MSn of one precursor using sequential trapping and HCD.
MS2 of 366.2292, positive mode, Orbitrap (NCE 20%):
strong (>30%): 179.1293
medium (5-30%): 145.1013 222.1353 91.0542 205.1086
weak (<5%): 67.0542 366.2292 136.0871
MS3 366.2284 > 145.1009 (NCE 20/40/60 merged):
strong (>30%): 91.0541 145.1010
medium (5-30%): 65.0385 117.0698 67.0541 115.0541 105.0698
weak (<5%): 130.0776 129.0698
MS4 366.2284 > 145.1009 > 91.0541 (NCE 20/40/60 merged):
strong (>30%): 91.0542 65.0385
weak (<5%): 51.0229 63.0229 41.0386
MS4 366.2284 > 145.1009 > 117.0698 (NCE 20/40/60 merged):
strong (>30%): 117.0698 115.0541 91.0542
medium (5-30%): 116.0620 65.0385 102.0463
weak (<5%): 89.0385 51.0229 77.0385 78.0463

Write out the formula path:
C21H28N5O+ -(C10H15N5O)-> C11H13+ -(C4H6)-> C7H7+
C21H28N5O+ -(C10H15N5O)-> C11H13+ -(C2H4)-> C9H9+
{"adduct": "[M+H]+", "formula": "C21H27N5O", "smiles": "C=CCCC(NC(=O)N1CCN(c2nccnc2C)CC1)c1ccccc1"}
